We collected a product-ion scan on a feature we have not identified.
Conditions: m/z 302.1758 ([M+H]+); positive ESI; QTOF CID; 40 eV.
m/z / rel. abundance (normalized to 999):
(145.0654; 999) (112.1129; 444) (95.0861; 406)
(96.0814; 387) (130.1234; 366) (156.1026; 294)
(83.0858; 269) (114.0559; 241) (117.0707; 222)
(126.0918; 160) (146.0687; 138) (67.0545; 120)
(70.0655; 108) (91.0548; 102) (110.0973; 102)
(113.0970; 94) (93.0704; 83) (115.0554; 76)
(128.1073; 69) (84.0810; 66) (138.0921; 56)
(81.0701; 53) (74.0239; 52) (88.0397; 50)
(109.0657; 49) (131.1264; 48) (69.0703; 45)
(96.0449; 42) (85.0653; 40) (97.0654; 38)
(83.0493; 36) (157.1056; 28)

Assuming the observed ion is [M+H]+, M is 302.1758 - 1.0073 = 301.1685 Da.
Tolerance 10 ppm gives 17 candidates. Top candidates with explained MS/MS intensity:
C18H23NO3 +2.4 ppm, 96%
C12H24N5O2P +5.9 ppm, 78%
C11H20FN7O2 +7.5 ppm, 78%
C15H27NO3S -8.8 ppm, 72%
C18H23NO3 is favoured by the fragmentation data (+2.4 ppm; RDBE 8).
So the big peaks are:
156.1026 C8H14NO2+, loss of C10H10O
145.0654 C10H9O+, loss of C8H15NO2
130.1234 C7H16NO+, loss of C11H8O2
112.1129 C7H14N+, loss of C11H10O3
96.0814 C6H10N+, loss of C12H14O3
95.0861 C7H11+, loss of C11H13NO3
83.0858 C6H11+, loss of C12H13NO3
Pretty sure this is CC(C(=O)N1CCC(C)(CO)CC1)c1cc2ccccc2o1 - formula checks out as C18H23NO3.
